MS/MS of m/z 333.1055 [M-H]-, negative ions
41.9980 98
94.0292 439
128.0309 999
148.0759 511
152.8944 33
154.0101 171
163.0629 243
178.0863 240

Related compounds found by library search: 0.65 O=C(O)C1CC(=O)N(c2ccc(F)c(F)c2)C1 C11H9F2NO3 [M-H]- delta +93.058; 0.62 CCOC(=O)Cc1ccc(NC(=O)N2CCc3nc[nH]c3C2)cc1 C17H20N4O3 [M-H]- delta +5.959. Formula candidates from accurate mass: C17H16F2N2O3 (-0.4 ppm), C11H22Cl2F2N4O (-3.3 ppm), C13H25Cl2FO4 (+4.1 ppm); 39 CHNOPSFCl formulas within 5 ppm. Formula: C17H16F2N2O3. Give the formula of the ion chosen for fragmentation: C17H15F2N2O3-. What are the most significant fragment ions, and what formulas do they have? 178.0863 C10H12NO2-, 163.0629 C9H9NO2-, 148.0759 C9H10NO-, 128.0309 C6H4F2N-, 94.0292 C5H4NO-. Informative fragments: 41.9980 = cyanate. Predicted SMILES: COc1cc(=O)n2c(c1C(=O)Nc1cc(F)cc(F)c1)CCCC2. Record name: N-(3,5-difluorophenyl)-8-methoxy-6-oxo-2,3,4,6-tetrahydro-1H-quinolizine-9-carboxamide. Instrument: Orbitrap ID-X. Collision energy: NCE 45.
